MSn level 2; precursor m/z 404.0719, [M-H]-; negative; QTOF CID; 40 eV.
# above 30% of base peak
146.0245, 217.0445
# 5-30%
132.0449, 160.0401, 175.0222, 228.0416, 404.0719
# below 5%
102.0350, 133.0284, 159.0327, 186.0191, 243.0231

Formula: C21H15N3O4S
Smiles: O=C(CN1C(=O)c2ccccc2C1=O)Nc1nc(-c2ccc3c(c2)CCO3)cs1
